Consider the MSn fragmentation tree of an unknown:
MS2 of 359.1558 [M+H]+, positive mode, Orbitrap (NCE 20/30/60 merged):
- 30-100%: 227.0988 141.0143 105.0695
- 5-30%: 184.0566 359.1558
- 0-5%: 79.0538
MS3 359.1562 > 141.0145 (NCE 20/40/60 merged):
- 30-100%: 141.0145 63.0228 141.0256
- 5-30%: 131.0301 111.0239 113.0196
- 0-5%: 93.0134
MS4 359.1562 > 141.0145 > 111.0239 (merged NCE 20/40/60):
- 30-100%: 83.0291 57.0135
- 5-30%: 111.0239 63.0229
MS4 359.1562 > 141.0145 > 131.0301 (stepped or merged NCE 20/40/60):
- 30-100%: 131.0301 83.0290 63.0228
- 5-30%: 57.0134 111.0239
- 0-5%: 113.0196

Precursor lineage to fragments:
C20H21F2N2O2+ -(C13H18N2O)-> C7H3F2O+
formula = C20H20F2N2O2
smiles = Cc1ccc(CC(=O)N2CCN(C(=O)c3ccc(F)cc3F)CC2)cc1
